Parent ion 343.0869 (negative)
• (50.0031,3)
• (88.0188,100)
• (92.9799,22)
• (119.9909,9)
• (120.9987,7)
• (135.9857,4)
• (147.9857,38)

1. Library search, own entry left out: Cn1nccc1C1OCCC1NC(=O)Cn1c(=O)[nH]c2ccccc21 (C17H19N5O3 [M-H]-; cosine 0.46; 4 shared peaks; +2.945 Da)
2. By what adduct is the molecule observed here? [M-H]-
3. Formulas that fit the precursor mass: C14H18F2N4S2 (+0.2 ppm), C16H16N4O3S (-0.4 ppm), C16H14ClFN6 (-3.1 ppm); 44 CHNOPSFCl formulas within 5 ppm
4. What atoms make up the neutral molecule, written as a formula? C16H16N4O3S
5. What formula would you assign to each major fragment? 147.9857 C7H2NOS-, 120.9987 C6H3NS-, 119.9909 C6H2NS-
6. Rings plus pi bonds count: 11
7. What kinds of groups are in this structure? carboxylic acid; amide; thiophene; pyrazole
8. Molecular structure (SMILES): Cn1nccc1CN(C(=O)c1cc2scc(C(=O)O)c2[nH]1)C1CC1
9. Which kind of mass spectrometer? Orbitrap ID-X
10. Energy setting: NCE 60%
